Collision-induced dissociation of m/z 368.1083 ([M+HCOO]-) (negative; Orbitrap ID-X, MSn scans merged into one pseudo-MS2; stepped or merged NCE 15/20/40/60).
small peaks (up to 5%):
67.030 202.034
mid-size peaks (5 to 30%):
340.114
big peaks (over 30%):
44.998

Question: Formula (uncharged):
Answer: C13H12F3N7
Question: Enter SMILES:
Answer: FC(F)(F)c1nnc2ccc(N3CC(Cn4ccnc4)C3)nn12
